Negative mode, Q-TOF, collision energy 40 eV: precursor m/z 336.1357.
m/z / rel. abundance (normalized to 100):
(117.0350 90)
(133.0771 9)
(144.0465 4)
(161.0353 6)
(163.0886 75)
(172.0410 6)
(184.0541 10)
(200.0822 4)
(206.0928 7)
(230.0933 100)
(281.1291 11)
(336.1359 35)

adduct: [M-H]-
neutral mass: 337.1426
precursor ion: C19H18N3O3-
fragments: 163.0886 C9H11N2O-, 133.0771 C8H9N2-, 117.0350 C8H5O-
formula: C19H19N3O3
rdbe: 12
groups: amide, aniline nitrogen, benzene ring, pyridine, morpholine, furan
smiles: O=C(NCc1cc2ccccc2o1)c1ccc(N2CCOCC2)nc1
